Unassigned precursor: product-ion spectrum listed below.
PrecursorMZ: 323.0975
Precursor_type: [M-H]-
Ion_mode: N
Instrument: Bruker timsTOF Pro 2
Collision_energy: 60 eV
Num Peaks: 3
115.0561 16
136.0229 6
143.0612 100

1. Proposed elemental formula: C17H16N4OS
2. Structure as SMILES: O=C(NCc1csc(C2CC2)n1)c1c[nH]nc1-c1ccccc1
